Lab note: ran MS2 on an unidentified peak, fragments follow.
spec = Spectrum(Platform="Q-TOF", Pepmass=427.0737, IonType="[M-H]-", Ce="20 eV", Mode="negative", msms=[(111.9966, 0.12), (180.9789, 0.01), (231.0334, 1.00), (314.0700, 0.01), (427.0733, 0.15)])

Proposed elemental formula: C21H18Cl2N4O2. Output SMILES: CC(CN(C(=O)c1ccncc1Cl)c1ccccc1)NC(=O)c1ccncc1Cl.
